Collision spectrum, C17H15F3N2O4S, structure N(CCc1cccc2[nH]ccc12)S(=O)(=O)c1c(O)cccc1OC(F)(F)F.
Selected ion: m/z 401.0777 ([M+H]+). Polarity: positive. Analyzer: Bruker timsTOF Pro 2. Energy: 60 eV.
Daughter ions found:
144.0812 100
117.0678 53
143.0734 29
115.0548 19
127.0548 16
91.0548 8
142.0654 3
130.0654 2
